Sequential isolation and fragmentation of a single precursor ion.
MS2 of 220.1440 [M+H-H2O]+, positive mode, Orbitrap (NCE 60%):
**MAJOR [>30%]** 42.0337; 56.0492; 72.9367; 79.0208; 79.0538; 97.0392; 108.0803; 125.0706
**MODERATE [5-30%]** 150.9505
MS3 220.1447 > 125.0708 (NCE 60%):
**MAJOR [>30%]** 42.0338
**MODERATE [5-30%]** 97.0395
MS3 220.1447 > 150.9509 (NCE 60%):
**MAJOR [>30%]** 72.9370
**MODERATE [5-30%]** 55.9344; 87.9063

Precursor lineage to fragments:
C12H18N3O+ -(C6H9N)-> C6H9N2O+
Formula: C12H19N3O2
Smiles: CCn1cc2c(n1)C(O)CC1(CCNCC1)O2
